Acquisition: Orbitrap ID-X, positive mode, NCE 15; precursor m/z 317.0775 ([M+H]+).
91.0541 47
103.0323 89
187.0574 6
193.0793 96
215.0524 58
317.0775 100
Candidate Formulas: C16H16N2OS2 (-0.6 ppm), C16H8N6O2 (-2.1 ppm), C10H13ClF4N4O (-3.7 ppm); 37 CHNOPSFCl formulas within 5 ppm
Formula: C16H16N2OS2
Precursor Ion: C16H17N2OS2+
Diagnostic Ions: 91.0541 = benzyl/tropylium
Smiles: c1ccccc1CSC1=NCCN1C(=O)Cc1cccs1
